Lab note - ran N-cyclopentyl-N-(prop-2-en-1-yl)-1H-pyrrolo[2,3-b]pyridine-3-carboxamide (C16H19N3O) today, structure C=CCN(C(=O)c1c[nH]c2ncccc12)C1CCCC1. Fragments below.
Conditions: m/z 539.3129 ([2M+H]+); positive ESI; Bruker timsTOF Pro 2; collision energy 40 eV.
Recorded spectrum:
270.1606	100	C16H20N3O+
202.0981	13	C11H12N3O+
147.0574	4	C8H7N2O+
145.0399	33	C8H5N2O+
126.1289	19	C8H16N+
124.1125	6	C8H14N+
CCS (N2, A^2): 233.2
